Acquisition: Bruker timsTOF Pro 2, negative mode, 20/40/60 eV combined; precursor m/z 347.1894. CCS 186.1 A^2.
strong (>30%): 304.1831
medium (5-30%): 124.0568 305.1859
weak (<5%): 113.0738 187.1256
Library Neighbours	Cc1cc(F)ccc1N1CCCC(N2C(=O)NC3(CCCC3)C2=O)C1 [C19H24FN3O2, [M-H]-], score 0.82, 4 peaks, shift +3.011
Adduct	[M-H]-
Candidate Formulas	C18H25FN4O2 (+1.5 ppm), C15H26F2N4O3 (-1.8 ppm), C10H24N10O4 (-4.4 ppm), C21H24N4O (+4.8 ppm), C17H29FO6 (+5.3 ppm); 34 CHNOPSFCl formulas within 10 ppm
Formula	C18H25FN4O2
Fragments	304.1831 C17H23FN3O-; 124.0568 C7H7FN-
Smiles	Cc1ccc(F)c(N2CCCC(NC(=O)C3CCCN3C(N)=O)C2)c1
